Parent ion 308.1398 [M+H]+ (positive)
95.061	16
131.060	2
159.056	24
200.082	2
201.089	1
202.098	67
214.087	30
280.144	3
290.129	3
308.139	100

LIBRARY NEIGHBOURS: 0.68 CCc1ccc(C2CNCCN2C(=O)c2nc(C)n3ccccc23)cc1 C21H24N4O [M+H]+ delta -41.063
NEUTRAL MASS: 307.1321
CANDIDATE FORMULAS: C9H19FN7O2P (+1.1 ppm), C18H17N3O2 (+1.5 ppm), C12H23Cl2N5 (-1.7 ppm), C8H18FN9OS (-4.5 ppm); 31 CHNOPSFCl formulas within 10 ppm
FORMULA: C18H17N3O2
SMILES: O=c1cc(CN2CCOc3ccccc3C2)nc2ccccn12
INSTRUMENT: Bruker timsTOF Pro 2
COLLISION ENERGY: 20 eV
CCS: 171.2
